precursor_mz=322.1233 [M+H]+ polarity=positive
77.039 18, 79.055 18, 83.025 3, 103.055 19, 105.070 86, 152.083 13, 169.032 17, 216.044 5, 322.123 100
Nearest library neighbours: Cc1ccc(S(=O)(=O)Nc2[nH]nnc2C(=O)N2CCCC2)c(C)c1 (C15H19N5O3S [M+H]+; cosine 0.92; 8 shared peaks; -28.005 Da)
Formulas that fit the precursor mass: C12H18ClF2N5O (-2.4 ppm), C15H19N3O3S (+4.1 ppm), C12H17F2N3O5 (+7.5 ppm), C16H20NO4P (+9.4 ppm); 52 CHNOPSFCl formulas within 10 ppm
Best-fit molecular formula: C15H19N3O3S
Formula, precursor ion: C15H20N3O3S+
Q: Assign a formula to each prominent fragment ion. 169.032 C8H9O2S+; 152.083 C7H10N3O+; 105.070 C8H9+; 103.055 C8H7+; 83.025 C3H3N2O+; 79.055 C6H7+; 77.039 C6H5+
Signature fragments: 77.039 = phenyl
Functional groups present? sulfonamide, benzene ring, pyrrolidine
Which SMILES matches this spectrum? CCc1ccccc1S(=O)(=O)N1CCC(c2nc(C)no2)C1
Which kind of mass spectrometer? Bruker timsTOF Pro 2
CE: 20/40/60 eV combined
CCS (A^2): 169.7
